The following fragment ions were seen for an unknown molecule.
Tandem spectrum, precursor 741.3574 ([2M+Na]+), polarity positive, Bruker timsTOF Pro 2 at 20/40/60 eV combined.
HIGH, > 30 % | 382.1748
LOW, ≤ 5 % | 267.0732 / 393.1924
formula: C19H25N3O4
smiles: COc1ccc(-c2nc(CCNC(=O)NC3CCC(O)CC3)co2)cc1
